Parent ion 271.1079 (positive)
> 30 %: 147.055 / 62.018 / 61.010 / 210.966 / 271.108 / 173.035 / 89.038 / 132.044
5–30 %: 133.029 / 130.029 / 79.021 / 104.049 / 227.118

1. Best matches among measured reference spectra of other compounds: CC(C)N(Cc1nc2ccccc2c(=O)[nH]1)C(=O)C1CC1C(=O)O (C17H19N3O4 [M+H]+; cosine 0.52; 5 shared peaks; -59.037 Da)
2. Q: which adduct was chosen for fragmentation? [M+H-2H2O]+
3. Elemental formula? C15H18N2O5
4. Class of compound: Benzene and substituted derivatives / Benzoic acids and derivatives
5. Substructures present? carboxylic acid; amide; benzene ring
6. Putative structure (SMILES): O=C(O)CCCCCC(=O)NN=Cc1ccccc1C(=O)O
7. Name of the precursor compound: IDE1
8. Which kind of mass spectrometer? Orbitrap ID-X
9. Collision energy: stepped or merged NCE 20/30/60
